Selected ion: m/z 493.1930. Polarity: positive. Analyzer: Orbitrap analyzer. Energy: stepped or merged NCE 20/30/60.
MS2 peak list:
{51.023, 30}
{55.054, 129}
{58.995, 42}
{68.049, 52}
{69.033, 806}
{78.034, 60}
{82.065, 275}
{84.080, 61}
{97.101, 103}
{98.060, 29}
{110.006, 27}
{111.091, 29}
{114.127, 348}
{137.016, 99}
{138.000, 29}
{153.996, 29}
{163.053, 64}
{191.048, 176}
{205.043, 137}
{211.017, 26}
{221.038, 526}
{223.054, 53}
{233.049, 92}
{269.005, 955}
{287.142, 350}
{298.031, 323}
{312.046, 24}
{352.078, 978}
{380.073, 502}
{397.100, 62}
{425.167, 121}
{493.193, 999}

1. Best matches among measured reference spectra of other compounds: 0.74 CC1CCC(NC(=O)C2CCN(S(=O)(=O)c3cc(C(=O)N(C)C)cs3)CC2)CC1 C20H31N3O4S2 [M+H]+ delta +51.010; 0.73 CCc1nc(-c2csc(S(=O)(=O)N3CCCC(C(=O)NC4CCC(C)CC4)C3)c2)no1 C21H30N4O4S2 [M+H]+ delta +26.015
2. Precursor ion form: [M+H]+
3. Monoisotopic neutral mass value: 492.1865
4. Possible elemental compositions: C13H30F2N10O4S2 (-0.8 ppm), C23H32N4O4S2 (-1.6 ppm), C19H28N10O2S2 (+3.9 ppm); 168 CHNOPSFCl formulas within 5 ppm
5. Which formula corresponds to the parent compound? C23H32N4O4S2
6. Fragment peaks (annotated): 380.073 C16H18N3O4S2+; 352.078 C15H18N3O3S2+; 287.142 C13H23N2O3S+; 269.005 C10H9N2O3S2+; 69.033 C4H5O+
7. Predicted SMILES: Cc1sc(-c2noc(C3CC3)n2)cc1S(=O)(=O)N1CCC(C(=O)NC2CCC(C)CC2)CC1
